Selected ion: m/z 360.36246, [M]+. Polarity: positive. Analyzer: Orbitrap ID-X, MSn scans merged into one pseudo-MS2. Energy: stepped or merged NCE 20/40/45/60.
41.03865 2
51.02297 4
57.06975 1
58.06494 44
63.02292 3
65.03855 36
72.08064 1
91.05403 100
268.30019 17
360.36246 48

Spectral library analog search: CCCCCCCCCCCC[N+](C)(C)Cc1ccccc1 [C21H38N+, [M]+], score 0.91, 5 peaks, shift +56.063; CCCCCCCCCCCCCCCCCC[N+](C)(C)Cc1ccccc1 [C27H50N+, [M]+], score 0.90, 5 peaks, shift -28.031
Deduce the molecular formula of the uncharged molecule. C25H46N+
In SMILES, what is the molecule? CCCCCCCCCCCCCCCC[N+](C)(C)Cc1ccccc1
Which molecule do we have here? Cetalkonium
